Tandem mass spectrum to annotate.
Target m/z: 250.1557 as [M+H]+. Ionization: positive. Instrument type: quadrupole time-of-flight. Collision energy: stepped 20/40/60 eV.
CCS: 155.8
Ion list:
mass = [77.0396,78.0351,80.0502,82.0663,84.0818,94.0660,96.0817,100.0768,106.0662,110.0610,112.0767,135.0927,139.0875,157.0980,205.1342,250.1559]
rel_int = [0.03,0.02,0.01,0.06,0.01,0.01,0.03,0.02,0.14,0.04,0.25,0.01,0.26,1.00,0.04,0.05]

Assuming [M+H]+, subtracting the adduct gives 250.1557 - 1.0073 = 249.1484 Da for the neutral.
There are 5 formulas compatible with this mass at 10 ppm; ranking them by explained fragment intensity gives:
C13H19N3O2 +2.8 ppm, 100%
C10H20FN3O3 -1.8 ppm, 74%
C11H24NO3P -3.8 ppm, 19%
C8H20ClN7 +6.2 ppm, 5%
The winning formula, C13H19N3O2, shows a +2.8 ppm deviation and RDBE 6.
Fragment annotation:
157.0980 C7H13N2O2+, loss of C6H7N
139.0875 C7H11N2O+, loss of C6H9NO
112.0767 C6H10NO+, loss of C7H10N2O
106.0662 C7H8N+, loss of C6H12N2O2
82.0663 C5H8N+, loss of C8H12N2O2
Substructures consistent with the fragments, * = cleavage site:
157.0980 *CN1CCCC(O)(C(N)=O)C1
139.0875 *CN1CCCC(*)(C(N)=O)C1
112.0767 *CN1CCCC(*)(O)C1
106.0662 *CCc1ccncc1
Identified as NC(=O)C1(O)CCCN(CCc2ccncc2)C1 (molecular formula C13H19N3O2).
